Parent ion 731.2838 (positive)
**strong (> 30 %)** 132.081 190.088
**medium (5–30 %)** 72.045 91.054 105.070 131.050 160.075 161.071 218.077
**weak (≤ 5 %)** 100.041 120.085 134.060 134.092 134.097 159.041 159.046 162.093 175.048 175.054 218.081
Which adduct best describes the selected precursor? [2M+H]+. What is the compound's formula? C20H19N3O4. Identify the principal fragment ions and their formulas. 190.088 C11H12NO2+, 132.081 C9H10N+, 91.054 C7H7+. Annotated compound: 6-[3-(3-methoxyphenyl)-1,2,4-oxadiazol-5-yl]-4-methyl-5-phenylmorpholin-3-one. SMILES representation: COc1cccc(-c2noc(C3OCC(=O)N(C)C3c3ccccc3)n2)c1. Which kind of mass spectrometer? Bruker timsTOF Pro 2. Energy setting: 60 eV. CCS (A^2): 263.0.
